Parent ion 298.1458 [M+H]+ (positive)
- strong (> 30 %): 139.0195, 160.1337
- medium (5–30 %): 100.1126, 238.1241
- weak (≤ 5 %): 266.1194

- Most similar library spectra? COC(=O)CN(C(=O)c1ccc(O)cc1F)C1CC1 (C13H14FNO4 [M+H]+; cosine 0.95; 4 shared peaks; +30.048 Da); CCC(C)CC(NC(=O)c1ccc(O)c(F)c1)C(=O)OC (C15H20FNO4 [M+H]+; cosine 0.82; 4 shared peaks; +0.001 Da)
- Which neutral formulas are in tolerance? C10H24ClN5OS (-1.6 ppm), C15H20FNO4 (+3.0 ppm), C8H23N7OS2 (-6.8 ppm), C13H20ClN5O (+9.7 ppm); 24 CHNOPSFCl formulas within 10 ppm
- Neutral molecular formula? C15H20FNO4
- Write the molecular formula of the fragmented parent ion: C15H21FNO4+
- Write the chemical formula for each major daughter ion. 238.1241 C13H17FNO2+, 160.1337 C8H18NO2+, 139.0195 C7H4FO2+, 100.1126 C6H14N+
- SMILES: COC(=O)C(CC(C)C)N(C)C(=O)c1ccc(O)c(F)c1
- MS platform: Bruker timsTOF Pro 2
- Energy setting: 20 eV
- CCS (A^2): 244.4
